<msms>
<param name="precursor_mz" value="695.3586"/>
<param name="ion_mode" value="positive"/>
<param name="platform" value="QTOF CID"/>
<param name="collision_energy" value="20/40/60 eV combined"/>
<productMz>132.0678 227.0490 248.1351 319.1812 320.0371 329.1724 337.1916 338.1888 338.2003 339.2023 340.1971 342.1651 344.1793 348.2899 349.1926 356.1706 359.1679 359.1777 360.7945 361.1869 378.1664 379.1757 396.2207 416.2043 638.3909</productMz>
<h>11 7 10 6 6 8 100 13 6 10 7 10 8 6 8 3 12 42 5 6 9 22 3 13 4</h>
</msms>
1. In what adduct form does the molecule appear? [2M+Na]+
2. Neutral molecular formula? C18H25FN2O3
3. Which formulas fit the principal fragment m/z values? 319.1812 C18H24FN2O2+
4. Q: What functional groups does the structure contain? urea; benzene ring; aryl fluoride
5. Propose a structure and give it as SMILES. CC1CC(CNC(=O)NCc2cccc(OC3CC3)c2F)C(C)O1
